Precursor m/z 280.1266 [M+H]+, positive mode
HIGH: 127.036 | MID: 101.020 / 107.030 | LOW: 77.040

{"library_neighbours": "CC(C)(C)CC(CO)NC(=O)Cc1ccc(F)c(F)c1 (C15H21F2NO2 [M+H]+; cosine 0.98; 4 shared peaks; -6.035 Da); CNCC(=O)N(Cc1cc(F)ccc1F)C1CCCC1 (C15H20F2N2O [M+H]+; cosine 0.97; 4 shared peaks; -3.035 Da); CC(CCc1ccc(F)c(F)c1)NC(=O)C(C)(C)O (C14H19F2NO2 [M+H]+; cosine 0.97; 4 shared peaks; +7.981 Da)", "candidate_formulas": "C13H20ClF2NO (-3.0 ppm), C14H15F2N3O (+3.6 ppm), C14H18FN3S (-4.4 ppm), C8H17N5O6 (+5.2 ppm), C10H22N3O2PS (+8.2 ppm); 19 CHNOPSFCl formulas within 10 ppm", "formula": "C14H15F2N3O", "precursor_ion": "C14H16F2N3O+", "fragments": "127.036 C7H5F2+", "smiles": "Cc1nnc(CN(Cc2ccc(F)cc2F)C2CC2)o1", "instrument": "Bruker timsTOF Pro 2", "collision_energy": "60 eV"}
